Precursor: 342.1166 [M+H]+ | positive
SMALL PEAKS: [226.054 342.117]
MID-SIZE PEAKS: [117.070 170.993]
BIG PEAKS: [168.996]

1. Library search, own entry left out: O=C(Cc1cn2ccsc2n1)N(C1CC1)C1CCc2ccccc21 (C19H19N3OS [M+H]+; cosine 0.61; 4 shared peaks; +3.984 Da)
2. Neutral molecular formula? C19H19NO3S
3. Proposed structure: COC(=O)c1ccc(C(=O)N(C2CC2)C2Cc3ccccc3C2)s1
4. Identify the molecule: methyl 5-[cyclopropyl(2,3-dihydro-1H-inden-2-yl)carbamoyl]thiophene-2-carboxylate
5. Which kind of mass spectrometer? Bruker timsTOF Pro 2
6. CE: 20 eV
7. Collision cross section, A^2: 180.4
